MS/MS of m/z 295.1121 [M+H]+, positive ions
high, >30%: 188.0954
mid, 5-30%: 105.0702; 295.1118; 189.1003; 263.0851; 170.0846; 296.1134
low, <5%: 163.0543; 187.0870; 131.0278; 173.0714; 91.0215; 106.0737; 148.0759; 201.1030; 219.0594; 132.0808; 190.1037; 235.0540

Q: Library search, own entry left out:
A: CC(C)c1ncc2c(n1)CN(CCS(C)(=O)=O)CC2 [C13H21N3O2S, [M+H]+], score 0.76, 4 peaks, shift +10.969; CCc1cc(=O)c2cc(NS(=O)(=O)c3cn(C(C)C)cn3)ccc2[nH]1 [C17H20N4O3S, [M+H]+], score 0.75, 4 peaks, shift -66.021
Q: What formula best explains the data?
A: C14H18N2O3S
Q: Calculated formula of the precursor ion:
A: C14H19N2O3S+
Q: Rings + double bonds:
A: 7
Q: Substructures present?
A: methoxy; benzene ring
Q: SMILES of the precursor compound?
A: COCCS(=O)Cc1noc(Cc2ccccc2C)n1
Q: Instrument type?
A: Bruker timsTOF Pro 2
Q: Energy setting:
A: 20 eV
Q: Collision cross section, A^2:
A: 163.4
